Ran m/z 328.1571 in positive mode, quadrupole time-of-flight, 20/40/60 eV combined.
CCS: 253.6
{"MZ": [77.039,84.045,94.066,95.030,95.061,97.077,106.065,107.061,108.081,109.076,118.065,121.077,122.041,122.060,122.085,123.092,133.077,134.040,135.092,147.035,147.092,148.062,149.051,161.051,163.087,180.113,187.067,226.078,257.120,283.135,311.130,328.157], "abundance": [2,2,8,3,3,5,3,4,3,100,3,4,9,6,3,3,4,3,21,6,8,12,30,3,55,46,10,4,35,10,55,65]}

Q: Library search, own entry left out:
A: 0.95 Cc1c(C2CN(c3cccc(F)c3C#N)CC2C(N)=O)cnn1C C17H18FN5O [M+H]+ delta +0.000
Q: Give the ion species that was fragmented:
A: [M+H]+
Q: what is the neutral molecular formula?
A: C17H18FN5O
Q: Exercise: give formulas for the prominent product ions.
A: 311.130 C17H16FN4O+; 283.135 C16H16FN4+; 257.120 C14H14FN4+; 180.113 C9H14N3O+; 163.087 C9H11N2O+; 149.051 C8H6FN2+; 135.092 C8H11N2+; 109.076 C6H9N2+
Q: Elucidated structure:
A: Cc1c(C2CN(c3ccc(F)cc3C#N)CC2C(N)=O)cnn1C
